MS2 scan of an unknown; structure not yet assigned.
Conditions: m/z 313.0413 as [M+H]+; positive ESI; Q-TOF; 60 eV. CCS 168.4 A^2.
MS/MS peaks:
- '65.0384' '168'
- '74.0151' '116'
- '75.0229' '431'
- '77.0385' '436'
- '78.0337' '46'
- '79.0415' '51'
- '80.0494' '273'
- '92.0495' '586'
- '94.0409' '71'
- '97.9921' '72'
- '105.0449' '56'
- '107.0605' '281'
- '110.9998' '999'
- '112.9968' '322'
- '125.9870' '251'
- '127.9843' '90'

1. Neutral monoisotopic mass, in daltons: 312.0335
2. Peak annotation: 110.9998 C6H4Cl+, 107.0605 C6H7N2+, 92.0495 C6H6N+, 77.0385 C6H5+, 75.0229 C6H3+
3. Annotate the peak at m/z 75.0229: C6H3+
4. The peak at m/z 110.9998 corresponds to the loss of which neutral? C7H10N2O3S
5. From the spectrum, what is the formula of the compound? C13H13ClN2O3S
6. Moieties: methoxy, sulfonamide, benzene ring, pyridine, aryl chloride
7. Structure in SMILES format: COc1ccc(Cl)cc1S(=O)(=O)NCc1ccccn1
